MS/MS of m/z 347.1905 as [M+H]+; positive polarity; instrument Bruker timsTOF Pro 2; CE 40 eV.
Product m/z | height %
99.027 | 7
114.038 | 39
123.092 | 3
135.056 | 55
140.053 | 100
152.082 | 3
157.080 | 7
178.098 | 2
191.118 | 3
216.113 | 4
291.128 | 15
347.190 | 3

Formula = C18H26N4OS
Smiles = Cc1nc(C)c(C(C)NC(=O)c2cc(C3CC3)nn2C(C)(C)C)s1
